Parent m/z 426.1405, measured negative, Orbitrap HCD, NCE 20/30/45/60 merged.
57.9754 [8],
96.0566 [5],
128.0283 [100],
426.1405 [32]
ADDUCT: [M-H]-
FORMULA: C21H22FN5O2S
FRAGMENTS: 128.0283 C4H6N3S-
SMILES: CCc1nc2sc(C(c3ccco3)N3CCN(c4ccccc4F)CC3)c(O)n2n1
